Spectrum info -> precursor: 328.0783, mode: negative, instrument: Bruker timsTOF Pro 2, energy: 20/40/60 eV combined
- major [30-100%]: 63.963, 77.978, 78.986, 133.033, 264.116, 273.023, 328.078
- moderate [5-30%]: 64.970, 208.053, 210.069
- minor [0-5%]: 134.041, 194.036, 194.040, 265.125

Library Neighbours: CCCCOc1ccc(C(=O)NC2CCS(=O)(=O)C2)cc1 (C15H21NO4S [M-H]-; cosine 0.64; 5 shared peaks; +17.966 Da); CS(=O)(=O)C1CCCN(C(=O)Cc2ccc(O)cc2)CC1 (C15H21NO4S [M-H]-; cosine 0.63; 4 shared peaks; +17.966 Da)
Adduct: [M-H]-
Neutral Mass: 329.0852
Candidate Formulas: C15H20ClNO3S (+1.0 ppm), C9H15F3N5O3P (-2.7 ppm), C24H11NO (+4.6 ppm), C13H16F5NOS (-5.2 ppm), C11H22Cl2N3O2P (+8.8 ppm); 72 CHNOPSFCl formulas within 10 ppm
Formula: C15H20ClNO3S
Precursor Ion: C15H19ClNO3S-
Rdbe: 6
Groups: amide; sulfone; benzene ring; aryl chloride
Smiles: CC=CCS(=O)(=O)CC(=O)NC(CC)c1ccc(Cl)cc1
Name: 2-(but-2-ene-1-sulfonyl)-N-[1-(4-chlorophenyl)propyl]acetamide
